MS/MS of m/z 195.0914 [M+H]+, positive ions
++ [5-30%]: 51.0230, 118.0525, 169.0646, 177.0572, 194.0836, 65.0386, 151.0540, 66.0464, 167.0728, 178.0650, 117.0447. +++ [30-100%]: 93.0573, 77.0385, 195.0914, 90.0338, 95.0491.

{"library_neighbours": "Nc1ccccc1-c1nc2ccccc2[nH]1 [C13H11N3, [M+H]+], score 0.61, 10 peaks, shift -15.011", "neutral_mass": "194.0844", "formula": "C13H10N2", "fragments": "194.0836 C13H10N2+, 177.0572 C13H7N+, 77.0385 C6H5+", "diagnostic_ions": "77.0385 = phenyl", "smiles": "c1cccc2c(N)c3ccccc3nc12", "name": "aminacrine", "instrument": "Orbitrap ID-X", "collision_energy": "NCE 75"}
